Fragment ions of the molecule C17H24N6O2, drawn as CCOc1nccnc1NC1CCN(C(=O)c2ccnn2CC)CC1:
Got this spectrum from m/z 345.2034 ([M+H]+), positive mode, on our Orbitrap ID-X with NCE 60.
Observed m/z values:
-----
67.054 / 11
84.080 / 3
95.024 / 48
110.059 / 4
112.050 / 6
113.034 / 20
123.055 / 100
124.050 / 2
148.086 / 3
-----
